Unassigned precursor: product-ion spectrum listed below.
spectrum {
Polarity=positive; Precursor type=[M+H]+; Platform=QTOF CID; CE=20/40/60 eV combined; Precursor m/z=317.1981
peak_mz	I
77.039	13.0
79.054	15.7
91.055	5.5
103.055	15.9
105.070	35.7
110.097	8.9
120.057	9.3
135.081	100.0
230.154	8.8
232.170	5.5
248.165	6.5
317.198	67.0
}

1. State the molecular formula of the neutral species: C17H24N4O2
2. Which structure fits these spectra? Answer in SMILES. COc1ccc(CCN2CCCC(O)(Cn3ccnn3)C2)cc1
3. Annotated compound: 1-[2-(4-methoxyphenyl)ethyl]-3-[(1H-1,2,3-triazol-1-yl)methyl]piperidin-3-ol
